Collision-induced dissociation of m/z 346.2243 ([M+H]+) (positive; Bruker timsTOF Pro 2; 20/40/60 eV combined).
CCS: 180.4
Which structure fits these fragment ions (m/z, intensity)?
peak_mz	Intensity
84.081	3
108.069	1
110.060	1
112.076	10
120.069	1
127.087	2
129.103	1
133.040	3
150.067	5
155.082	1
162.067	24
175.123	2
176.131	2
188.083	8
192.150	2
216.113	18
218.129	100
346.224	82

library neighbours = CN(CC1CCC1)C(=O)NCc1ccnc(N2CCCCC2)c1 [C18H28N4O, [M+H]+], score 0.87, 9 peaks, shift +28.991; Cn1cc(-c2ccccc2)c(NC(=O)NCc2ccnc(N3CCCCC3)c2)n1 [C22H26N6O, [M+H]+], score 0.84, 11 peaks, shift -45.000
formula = C18H27N5O2
fragments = 218.129 C12H16N3O+, 216.113 C12H14N3O+, 188.083 C10H10N3O+, 162.067 C8H8N3O+, 150.067 C7H8N3O+, 112.076 C6H10NO+, 84.081 C5H10N+
smiles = NC(=O)C1CCN(C(=O)NCc2ccnc(N3CCCCC3)c2)CC1
